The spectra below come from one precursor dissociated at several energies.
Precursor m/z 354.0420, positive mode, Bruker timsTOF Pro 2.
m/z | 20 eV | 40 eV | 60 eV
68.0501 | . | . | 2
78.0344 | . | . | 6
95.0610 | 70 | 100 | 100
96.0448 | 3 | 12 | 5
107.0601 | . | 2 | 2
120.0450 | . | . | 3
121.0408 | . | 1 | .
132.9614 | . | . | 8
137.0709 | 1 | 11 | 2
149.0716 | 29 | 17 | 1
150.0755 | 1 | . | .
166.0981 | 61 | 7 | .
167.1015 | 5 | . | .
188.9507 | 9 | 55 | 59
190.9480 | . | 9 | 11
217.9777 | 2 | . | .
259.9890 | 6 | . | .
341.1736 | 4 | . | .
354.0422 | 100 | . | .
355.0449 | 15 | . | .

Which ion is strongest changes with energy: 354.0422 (C15H14Cl2N3O3+) at the low end, 95.0610 (C5H7N2+) at the high end.
Which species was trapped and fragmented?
[M+H]+
Product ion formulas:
188.9507 C7H3Cl2O2+; 166.0981 C8H12N3O+; 149.0716 C8H9N2O+; 137.0709 C7H9N2O+; 95.0610 C5H7N2+
Assigned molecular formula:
C15H13Cl2N3O3
Structure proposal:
O=C(CCNC(=O)c1c(O)cc(Cl)cc1Cl)Nc1ccncc1
